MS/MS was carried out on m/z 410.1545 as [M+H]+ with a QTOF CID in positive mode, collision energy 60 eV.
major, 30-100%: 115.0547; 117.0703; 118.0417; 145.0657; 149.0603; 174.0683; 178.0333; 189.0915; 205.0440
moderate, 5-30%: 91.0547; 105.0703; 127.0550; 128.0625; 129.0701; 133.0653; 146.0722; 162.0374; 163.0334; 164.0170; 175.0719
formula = C22H23N3O3S
smiles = O=c1[nH]c(CN2CCCC2c2ccc3c(c2)OCCO3)nc2sc3c(c12)CCC3
